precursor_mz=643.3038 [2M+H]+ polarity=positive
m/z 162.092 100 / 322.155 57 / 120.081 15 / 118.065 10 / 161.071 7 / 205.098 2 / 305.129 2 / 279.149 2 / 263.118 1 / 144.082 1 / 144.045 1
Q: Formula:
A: C19H19N3O2
Q: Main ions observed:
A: 322.155 C19H20N3O2+, 162.092 C10H12NO+, 120.081 C8H10N+
Q: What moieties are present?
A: amide; benzene ring; indole
Q: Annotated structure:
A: CC(=O)Nc1cccc(C(C)NC(=O)c2cc3ccccc3[nH]2)c1
Q: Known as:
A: N-[1-(3-acetamidophenyl)ethyl]-1H-indole-2-carboxamide
Q: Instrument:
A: Bruker timsTOF Pro 2
Q: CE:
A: 20/40/60 eV combined
Q: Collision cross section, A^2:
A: 242.5
